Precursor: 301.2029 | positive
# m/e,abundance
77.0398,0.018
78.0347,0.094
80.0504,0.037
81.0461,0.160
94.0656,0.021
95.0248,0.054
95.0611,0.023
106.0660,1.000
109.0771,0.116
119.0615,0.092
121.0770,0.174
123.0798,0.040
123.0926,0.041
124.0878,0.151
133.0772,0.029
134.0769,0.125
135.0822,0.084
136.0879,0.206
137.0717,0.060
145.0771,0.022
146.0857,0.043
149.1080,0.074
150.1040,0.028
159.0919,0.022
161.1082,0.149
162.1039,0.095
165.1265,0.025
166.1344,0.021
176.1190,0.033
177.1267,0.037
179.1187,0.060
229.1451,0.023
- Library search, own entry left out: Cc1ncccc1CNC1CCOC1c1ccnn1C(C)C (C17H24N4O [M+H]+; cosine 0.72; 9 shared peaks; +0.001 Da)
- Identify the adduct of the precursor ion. [M+H]+
- Which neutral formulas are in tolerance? C9H26ClFN8 (+1.1 ppm), C17H24N4O (+2.0 ppm), C15H29N2O2P (-3.5 ppm); 11 CHNOPSFCl formulas within 10 ppm
- Molecular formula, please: C17H24N4O
- Output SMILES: CC(NC1CCOC1c1ccnn1C(C)C)c1ccccn1
- Which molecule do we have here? (2S,3S)-2-[1-(propan-2-yl)-1H-pyrazol-5-yl]-N-[1-(pyridin-2-yl)ethyl]oxolan-3-amine
- MS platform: Bruker timsTOF Pro 2
- CE: 40 eV
- Collision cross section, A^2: 168.8
